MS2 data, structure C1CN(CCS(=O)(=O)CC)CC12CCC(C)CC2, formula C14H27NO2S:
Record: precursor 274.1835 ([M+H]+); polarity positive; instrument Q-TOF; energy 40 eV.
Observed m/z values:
strong | 166.160
medium | 81.070; 95.086; 150.060; 153.152; 180.176; 274.184
weak | 123.118
